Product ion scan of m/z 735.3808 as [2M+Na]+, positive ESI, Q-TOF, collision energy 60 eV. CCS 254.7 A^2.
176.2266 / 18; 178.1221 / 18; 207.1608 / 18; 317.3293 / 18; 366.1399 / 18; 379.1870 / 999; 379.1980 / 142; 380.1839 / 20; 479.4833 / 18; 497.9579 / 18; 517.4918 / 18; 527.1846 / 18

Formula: C18H24N6O2. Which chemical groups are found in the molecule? amide, morpholine, pyrrolidine, pyrazole, pyrimidine. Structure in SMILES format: CCc1cc(C(=O)N2CCOC(c3ccnc(N4CCCC4)n3)C2)[nH]n1.
